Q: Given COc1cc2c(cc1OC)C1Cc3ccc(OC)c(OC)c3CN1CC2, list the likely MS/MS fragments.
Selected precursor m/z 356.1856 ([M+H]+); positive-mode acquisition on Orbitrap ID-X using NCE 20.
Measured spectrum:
Major, >30%: m/z 192.1019 [C11H14NO2+] / 356.1856 [C21H26NO4+]
Moderate, 5-30%: m/z 165.0910 [C10H13O2+]
